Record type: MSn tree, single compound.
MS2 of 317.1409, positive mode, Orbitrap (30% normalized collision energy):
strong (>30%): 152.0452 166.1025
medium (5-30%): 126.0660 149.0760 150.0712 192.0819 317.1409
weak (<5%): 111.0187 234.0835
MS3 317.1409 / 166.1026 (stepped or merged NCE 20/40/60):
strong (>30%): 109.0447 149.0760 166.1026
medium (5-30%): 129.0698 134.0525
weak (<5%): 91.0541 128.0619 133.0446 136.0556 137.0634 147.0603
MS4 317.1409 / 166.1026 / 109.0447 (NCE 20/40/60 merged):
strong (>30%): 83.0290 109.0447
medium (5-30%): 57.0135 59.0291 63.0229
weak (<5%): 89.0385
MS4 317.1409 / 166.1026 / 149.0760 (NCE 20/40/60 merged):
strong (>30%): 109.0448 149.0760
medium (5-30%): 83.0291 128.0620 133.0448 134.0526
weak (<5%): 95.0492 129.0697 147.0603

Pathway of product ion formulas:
C16H18FN4O2+, minus C6H5N3O2 gives C10H13FN+, minus C3H7N gives C7H6F+
C16H18FN4O2+, minus C6H5N3O2 gives C10H13FN+, minus H3N gives C10H10F+
- What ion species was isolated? [M+H]+
- What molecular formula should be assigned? C16H17FN4O2
- Connectivity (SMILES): COc1cc(NC(=O)N2CCc3cccc(F)c3C2C)ncn1
